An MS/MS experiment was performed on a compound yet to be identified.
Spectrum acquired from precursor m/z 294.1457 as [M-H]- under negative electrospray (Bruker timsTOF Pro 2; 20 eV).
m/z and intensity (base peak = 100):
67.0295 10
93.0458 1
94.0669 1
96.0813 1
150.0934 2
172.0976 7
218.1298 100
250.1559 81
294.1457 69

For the [M-H]- case the neutral comes to 294.1457 + 1.0073 = 295.1530 Da.
Taking C14H21N3O4 from the 21 candidates at 10 ppm (-0.8 ppm error, RDBE 6).
How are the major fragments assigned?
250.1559 C13H20N3O2-, loss of carbon dioxide (CO2)
218.1298 C12H16N3O-, loss of C2H4O3
172.0976 C8H14NO3-, loss of C6H6N2O
67.0295 C3H3N2-, loss of C11H17NO4
Substructures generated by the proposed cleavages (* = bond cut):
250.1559 *C1(COC)CCCN(C(=O)C(C)n2cccn2)C1
218.1298 *CC1(*)CCCN(C(=O)C(C)n2cccn2)C1
172.0976 *N1CCCC(COC)(C(=O)O)C1
67.0295 *n1cccn1
Identified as COCC1(C(=O)O)CCCN(C(=O)C(C)n2cccn2)C1 (molecular formula C14H21N3O4).
